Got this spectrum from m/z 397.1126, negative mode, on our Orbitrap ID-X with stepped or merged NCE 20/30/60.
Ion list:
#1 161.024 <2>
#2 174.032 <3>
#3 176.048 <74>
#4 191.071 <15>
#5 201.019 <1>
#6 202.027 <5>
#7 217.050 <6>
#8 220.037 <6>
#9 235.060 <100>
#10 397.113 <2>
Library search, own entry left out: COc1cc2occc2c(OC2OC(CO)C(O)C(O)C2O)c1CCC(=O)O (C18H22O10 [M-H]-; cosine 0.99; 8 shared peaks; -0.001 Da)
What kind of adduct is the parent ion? [M-H]-
Give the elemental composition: C18H22O10
Neutral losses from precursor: C6H10O5 (an anhydrohexose) to 235.060; C6H12O6 (a hexose) to 217.050
Classification: Organic oxygen compounds > Organooxygen compounds > Carbohydrates and carbohydrate conjugates
Give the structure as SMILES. COc1c(OC2OC(CO)C(O)C(O)C2O)c(CCC(=O)O)cc2ccoc12
Identity: Cnidioside B
